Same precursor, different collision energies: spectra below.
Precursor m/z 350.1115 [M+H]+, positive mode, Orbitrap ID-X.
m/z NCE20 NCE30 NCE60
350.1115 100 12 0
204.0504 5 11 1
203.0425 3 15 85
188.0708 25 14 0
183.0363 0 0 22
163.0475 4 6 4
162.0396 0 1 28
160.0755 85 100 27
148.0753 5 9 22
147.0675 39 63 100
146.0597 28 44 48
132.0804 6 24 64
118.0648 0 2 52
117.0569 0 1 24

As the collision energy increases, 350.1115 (C17H15F3N3O2+) gives way to 147.0675 (C9H9NO+) as the dominant ion.
Question: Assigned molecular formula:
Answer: C17H14F3N3O2
Question: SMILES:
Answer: C(=O)(COc1cccc2c1ccn2C)Nc1ccc(C(F)(F)F)nc1
Question: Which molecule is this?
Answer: EiM08-38345
